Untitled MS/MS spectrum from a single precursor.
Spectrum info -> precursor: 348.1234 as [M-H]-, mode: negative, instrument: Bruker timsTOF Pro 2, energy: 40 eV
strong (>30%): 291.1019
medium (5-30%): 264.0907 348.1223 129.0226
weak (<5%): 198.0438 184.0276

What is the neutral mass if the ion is [M-H]-? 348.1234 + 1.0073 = 349.1307 Da.
For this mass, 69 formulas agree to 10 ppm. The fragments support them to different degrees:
C13H23N3O6S -0.2 ppm, 100%
C16H20ClN5O2 +0.4 ppm, 100%
C15H20N5O3P +0.9 ppm, 100%
C11H21Cl2N9 +2.8 ppm, 100%
Fragment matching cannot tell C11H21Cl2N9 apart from C16H20ClN5O2; the correct formula is C16H20ClN5O2 (+0.4 ppm, RDBE 9).
Given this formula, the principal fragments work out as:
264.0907 C13H15ClN3O-, loss of C3H4N2O
129.0226 C5H6ClN2-, loss of C11H13N3O2
Explained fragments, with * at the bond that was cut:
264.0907 *C12CCCC1CN(C(=O)c1[nH]nc(CC)c1Cl)C2
129.0226 *c1[nH]nc(CC)c1Cl
Taken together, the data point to CCc1n[nH]c(C(=O)N2CC3CCCC3(c3nnc(C)o3)C2)c1Cl (C16H20ClN5O2).
